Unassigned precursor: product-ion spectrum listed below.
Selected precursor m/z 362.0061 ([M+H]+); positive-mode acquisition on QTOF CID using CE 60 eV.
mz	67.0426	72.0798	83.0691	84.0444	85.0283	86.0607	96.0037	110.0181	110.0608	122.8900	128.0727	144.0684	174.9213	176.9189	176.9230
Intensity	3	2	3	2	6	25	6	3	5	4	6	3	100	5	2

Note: [M+H]+ assumed; M = 362.0061 - 1.0073 = 360.9988 Da.
Elemental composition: C13H16BrNO4S, +1.3 ppm, RDBE 6.
The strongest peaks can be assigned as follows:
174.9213 C5H4BrS+, loss of C8H13NO4
128.0727 C6H10NO2+, loss of C7H7BrO2S
96.0037 C5H4S+, loss of C8H13BrNO4
86.0607 C4H8NO+, loss of C9H9BrO3S
85.0283 C4H5O2+, loss of C9H12BrNO2S
Suggested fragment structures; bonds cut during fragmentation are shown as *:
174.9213 *Cc1cc(Br)cs1
96.0037 *Cc1cc(*)cs1
86.0607 *C1CN(*)CCO1
85.0283 *CC(*)CC(=O)O
Identity: 2-{4-[3-(4-bromothiophen-2-yl)propanoyl]morpholin-2-yl}acetic acid, C13H16BrNO4S, structure O=C(O)CC1CN(C(=O)CCc2cc(Br)cs2)CCO1.
